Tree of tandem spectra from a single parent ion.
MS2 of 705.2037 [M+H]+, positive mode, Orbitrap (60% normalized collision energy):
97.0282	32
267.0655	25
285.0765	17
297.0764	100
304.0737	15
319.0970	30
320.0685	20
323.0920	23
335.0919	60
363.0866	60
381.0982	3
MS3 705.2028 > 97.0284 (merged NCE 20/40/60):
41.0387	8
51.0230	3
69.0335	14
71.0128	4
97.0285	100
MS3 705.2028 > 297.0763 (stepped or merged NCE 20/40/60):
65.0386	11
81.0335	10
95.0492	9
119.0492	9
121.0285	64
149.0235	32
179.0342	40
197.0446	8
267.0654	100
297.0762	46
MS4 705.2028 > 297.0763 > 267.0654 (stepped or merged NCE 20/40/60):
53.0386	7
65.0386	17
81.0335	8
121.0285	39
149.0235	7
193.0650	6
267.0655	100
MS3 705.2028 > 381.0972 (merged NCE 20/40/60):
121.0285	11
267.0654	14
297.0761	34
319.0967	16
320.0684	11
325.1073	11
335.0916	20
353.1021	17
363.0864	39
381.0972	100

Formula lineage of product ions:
C33H37O17+ -(C28H32O15)-> C5H5O2+
C33H37O17+ -(C16H24O12)-> C17H13O5+ -(CH2O)-> C16H11O4+
C33H37O17+ -(C12H20O10)-> C21H17O7+
Q: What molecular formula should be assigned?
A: C33H36O17
Q: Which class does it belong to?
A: Flavonoids / Flavonoid glycosides
Q: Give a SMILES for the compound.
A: C1(OC(C)=O)C(OC(C)=O)COC(c2c(O)cc3oc(-c4ccc(OC5OC(CO)C(O)C(O)C5O)cc4)cc(=O)c3c2OC)C1OC(C)=O
